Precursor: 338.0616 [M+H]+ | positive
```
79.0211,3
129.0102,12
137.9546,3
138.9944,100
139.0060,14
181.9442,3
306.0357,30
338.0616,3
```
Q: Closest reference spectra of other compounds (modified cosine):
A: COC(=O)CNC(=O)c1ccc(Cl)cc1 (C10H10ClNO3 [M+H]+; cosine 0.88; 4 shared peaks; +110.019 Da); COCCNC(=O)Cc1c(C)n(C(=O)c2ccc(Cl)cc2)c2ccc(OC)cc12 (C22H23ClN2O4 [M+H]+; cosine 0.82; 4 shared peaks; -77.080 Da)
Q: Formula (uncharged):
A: C16H16ClNO3S
Q: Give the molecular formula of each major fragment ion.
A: 306.0357 C15H13ClNO2S+; 138.9944 C7H4ClO+
Q: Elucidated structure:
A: CCc1c(C)sc(NC(=O)c2ccc(Cl)cc2)c1C(=O)OC
Q: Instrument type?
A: Orbitrap ID-X
Q: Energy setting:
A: NCE 20/30/60 merged
